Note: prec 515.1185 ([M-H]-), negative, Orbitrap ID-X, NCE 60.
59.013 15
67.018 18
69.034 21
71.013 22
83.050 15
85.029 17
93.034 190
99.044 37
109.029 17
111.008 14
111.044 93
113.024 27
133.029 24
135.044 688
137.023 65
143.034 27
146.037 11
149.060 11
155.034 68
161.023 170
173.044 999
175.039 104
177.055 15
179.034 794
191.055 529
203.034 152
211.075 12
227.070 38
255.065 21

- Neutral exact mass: 516.1268
- Neutral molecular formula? C25H24O12
- Fragmentation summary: 191.055 C7H11O6-, 179.034 C9H7O4-, 173.044 C7H9O5-, 135.044 C8H7O2-, 93.034 C6H5O-
- Any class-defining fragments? 191.055 = quinate, 179.034 = caffeate
- Double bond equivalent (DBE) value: 14
- Chemical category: Organic oxygen compounds > Organooxygen compounds
- Tentative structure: O=C(C=Cc1ccc(O)c(O)c1)OC1C(O)CC(OC(=O)C=Cc2ccc(O)c(O)c2)(C(=O)O)CC1O
- Assigned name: 1,4-Dicaffeoylquinic acid
